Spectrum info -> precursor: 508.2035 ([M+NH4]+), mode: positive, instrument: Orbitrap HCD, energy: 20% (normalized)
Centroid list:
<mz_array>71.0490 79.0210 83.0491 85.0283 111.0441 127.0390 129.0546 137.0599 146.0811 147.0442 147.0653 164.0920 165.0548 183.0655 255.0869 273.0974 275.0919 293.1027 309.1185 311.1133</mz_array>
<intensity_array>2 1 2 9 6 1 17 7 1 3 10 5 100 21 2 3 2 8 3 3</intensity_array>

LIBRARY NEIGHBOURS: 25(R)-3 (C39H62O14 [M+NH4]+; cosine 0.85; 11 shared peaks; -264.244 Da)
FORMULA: C21H30O13
NP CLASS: Terpenoids > Monoterpenoids > Iridoids monoterpenoids
GROUPS: ketone, alcohol, glycoside
NAME: Teucardoside
SMILES: CC1=CC(=O)C2(OC3OC(C)C(O)C(O)C3O)C=COC(OC3OC(CO)C(O)C(O)C3O)C12
